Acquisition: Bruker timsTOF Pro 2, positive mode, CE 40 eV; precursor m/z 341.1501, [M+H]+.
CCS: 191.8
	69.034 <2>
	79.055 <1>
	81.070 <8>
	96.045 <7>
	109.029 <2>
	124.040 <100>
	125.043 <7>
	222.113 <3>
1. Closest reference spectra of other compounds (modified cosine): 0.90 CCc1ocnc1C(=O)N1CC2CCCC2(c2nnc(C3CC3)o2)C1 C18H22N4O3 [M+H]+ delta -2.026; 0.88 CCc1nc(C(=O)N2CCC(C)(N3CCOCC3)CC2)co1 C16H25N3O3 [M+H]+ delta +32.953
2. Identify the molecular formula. C19H20N2O4
3. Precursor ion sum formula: C19H21N2O4+
4. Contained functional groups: amide; alcohol; nitrile; benzene ring; furan
5. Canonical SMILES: N#Cc1cccc(OCc2ccoc2C(=O)NC2CCC(O)CC2)c1
